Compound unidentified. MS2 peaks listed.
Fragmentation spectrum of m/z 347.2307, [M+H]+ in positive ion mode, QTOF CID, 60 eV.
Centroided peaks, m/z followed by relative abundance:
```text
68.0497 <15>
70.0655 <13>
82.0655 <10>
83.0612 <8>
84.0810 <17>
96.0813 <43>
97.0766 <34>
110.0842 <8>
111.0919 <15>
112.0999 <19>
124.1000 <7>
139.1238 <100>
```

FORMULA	C16H26N8O
SMILES	c1(C(C)N2CCN(C(C)c3nc(CC)no3)CC2)nnnn1C1CC1
